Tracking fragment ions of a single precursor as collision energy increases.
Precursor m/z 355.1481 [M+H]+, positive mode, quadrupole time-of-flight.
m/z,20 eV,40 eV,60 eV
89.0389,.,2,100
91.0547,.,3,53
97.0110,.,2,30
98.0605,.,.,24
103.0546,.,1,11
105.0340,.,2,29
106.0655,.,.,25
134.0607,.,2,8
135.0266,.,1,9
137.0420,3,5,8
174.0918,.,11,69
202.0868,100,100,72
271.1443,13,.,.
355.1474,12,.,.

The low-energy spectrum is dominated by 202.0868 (C12H12NO2+), the high-energy spectrum by 89.0389 (C7H5+).
Q: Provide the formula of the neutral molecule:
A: C20H22N2O2S
Q: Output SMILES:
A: C1CCN(C(=O)c2ccc(CN3CCCC3=O)cc2)C1c1cccs1
Q: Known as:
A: 1-({4-[2-(thiophen-2-yl)pyrrolidine-1-carbonyl]phenyl}methyl)pyrrolidin-2-one
